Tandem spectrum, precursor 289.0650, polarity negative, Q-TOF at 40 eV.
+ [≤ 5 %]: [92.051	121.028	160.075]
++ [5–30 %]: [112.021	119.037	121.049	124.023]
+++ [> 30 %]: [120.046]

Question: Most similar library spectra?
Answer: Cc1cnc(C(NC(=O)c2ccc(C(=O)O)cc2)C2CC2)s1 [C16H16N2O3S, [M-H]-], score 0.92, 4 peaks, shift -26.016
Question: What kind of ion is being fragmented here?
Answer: [M-H]-
Question: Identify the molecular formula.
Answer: C14H14N2O3S
Question: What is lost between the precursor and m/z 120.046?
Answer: C7H7NO2S
Question: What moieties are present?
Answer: carboxylic acid, amide, benzene ring, thiazole
Question: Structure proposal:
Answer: Cc1nc(C)c(CNC(=O)c2ccc(C(=O)O)cc2)s1
